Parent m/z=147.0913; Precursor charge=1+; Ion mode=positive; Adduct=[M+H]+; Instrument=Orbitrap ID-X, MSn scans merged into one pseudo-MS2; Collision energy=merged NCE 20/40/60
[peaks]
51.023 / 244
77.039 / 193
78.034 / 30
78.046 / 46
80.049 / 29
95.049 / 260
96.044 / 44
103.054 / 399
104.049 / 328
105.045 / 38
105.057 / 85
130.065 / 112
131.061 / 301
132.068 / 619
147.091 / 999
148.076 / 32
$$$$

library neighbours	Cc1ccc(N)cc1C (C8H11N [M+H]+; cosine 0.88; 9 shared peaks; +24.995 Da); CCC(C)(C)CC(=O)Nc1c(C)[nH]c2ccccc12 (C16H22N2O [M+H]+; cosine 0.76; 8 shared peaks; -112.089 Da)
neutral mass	146.0844
candidate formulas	C9H10N2 (-2.6 ppm)
formula	C9H10N2
neutral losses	CH3 (a methyl radical) to 132.068; H3N (ammonia) to 130.065
smiles	Cc1cc2cc(N)ccc2[nH]1
name	5-Amino-2-methylindole
